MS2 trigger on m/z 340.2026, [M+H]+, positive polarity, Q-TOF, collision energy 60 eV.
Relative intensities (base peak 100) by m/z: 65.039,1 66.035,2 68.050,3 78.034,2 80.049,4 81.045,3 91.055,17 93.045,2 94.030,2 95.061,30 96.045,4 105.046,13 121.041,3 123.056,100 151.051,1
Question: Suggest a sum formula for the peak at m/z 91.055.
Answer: C7H7+
Question: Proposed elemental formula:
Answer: C20H25N3O2
Question: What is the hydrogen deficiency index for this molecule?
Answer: 10
Question: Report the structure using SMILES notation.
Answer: Cc1ccc(=O)n(CC(=O)NCC2(Cc3ccccc3)CCCC2)n1
Question: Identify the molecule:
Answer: N-[(1-benzylcyclopentyl)methyl]-2-(3-methyl-6-oxo-1,6-dihydropyridazin-1-yl)acetamide
